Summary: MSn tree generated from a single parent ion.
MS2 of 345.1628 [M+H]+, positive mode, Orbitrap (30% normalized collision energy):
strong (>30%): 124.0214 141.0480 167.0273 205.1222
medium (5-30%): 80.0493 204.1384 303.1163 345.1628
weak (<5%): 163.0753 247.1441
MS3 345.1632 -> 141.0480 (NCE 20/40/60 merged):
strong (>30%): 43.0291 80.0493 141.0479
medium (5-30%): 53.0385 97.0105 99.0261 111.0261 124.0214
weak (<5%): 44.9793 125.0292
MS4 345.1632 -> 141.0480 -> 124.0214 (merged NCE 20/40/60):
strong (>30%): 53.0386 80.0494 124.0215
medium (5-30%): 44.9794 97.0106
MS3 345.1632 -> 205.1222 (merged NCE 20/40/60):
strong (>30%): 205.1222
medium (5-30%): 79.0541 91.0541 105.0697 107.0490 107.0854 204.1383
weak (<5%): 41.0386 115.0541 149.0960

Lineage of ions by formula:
C19H25N2O2S+ -(C13H16O2)-> C6H9N2S+ -(H3N)-> C6H6NS+
C19H25N2O2S+ -(C6H8N2S)-> C13H17O2+
FORMULA: C19H24N2O2S
SMILES: Cc1ccsc1C=NNC(=O)c1cc(C(C)C)cc(C(C)C)c1O
NAME: 2-hydroxy-3,5-diisopropyl-N'-[(3-methyl-2-thienyl)methylene]benzohydrazide
